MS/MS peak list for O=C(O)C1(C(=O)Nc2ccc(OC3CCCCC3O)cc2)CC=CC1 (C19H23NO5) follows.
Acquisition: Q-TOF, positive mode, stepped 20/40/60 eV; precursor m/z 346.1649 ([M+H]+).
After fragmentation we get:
 mass/charge    intensity
     108.045          100
     230.082           77
     310.144           69
     248.092           37
     346.166           35
     110.060           30
      81.071           27
     328.155           25
     190.123           25
     208.134           20
     212.071           17
     292.134           16
